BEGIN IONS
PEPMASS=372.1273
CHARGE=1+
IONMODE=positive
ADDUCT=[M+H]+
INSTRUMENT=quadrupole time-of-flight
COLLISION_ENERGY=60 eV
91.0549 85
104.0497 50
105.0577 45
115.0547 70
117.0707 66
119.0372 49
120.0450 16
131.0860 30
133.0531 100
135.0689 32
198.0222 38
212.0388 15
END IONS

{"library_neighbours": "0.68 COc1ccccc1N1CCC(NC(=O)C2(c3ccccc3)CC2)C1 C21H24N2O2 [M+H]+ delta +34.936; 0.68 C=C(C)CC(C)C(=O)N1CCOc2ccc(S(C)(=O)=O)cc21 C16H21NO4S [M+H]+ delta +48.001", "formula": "C20H21NO4S", "diagnostic_ions": "91.0549 = benzyl/tropylium", "groups": "amide; sulfone; benzene ring", "smiles": "CS(=O)(=O)c1ccc2c(c1)N(C(=O)CC1CC1c1ccccc1)CCO2", "name": "1-(6-methanesulfonyl-3,4-dihydro-2H-1,4-benzoxazin-4-yl)-2-[(1S,2R)-2-phenylcyclopropyl]ethan-1-one"}
